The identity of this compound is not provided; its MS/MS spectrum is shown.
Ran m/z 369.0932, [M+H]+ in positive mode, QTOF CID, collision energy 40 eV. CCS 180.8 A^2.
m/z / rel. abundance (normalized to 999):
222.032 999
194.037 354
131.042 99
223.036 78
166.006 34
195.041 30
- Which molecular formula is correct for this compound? C16H15ClF2N4O2
- Propose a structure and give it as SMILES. O=C(NCc1nccn1C(F)F)c1cc(N2CCCC2=O)ccc1Cl
